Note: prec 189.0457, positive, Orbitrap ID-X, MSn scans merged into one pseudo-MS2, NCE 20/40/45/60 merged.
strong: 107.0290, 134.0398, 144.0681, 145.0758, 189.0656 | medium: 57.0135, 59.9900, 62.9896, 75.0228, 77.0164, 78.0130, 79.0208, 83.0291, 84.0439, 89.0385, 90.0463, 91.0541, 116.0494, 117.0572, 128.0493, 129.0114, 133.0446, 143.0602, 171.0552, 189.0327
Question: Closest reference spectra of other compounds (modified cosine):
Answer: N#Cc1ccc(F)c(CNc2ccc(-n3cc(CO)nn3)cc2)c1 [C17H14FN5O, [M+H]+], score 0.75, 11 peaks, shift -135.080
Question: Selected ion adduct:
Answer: [M+H-H2O]+
Question: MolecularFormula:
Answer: C10H7FN2O2
Question: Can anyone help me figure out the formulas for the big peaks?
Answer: 128.0493 C9H6N+; 75.0228 C6H3+
Question: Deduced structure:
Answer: O=C(O)c1cc(-c2ccc(F)cc2)n[nH]1
